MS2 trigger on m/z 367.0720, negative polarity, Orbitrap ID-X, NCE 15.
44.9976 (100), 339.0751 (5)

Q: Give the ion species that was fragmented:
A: [M+HCOO]-
Q: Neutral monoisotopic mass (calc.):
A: 322.0736
Q: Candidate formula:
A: C13H14N4O4S
Q: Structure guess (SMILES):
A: COC(=O)c1ccc(S(=O)(=O)N2CC(n3ccnn3)C2)cc1
